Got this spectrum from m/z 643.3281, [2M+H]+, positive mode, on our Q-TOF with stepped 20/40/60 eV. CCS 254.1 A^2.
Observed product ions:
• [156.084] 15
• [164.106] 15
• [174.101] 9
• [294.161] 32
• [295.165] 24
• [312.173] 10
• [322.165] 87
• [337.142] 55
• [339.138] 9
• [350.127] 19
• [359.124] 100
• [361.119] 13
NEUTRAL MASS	321.1590
FORMULA	C18H19N5O
PRECURSOR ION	C36H39N10O2+
RDBE	12
SMILES	Cc1ccc(-n2nnnc2N2CCOC(c3ccccc3)C2)cc1
